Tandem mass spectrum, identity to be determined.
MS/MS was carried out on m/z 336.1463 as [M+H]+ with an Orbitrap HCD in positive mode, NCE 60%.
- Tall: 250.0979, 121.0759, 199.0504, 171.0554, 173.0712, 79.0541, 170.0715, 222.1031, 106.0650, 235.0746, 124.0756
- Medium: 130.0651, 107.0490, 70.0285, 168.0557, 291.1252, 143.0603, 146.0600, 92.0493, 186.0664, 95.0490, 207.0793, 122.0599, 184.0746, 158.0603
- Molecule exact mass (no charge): 335.1382
- Which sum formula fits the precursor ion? C18H18N5O2+
- Fragment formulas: 171.0554 C10H7N2O+; 170.0715 C10H8N3+; 124.0756 C7H10NO+; 106.0650 C7H8N+; 79.0541 C6H7+
- formula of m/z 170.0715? C10H8N3+
- Proposed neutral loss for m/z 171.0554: C8H11N3O
- Elemental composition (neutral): C18H17N5O2
- Anyone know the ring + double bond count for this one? 13
- Groups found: amide, phenol, aniline nitrogen, benzene ring, pyrimidine
- Give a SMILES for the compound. N(c1ccnc(Nc2cccc(C(N)=O)c2)n1)c1cc(O)ccc1C
- Name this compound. Lck inhibitor 2
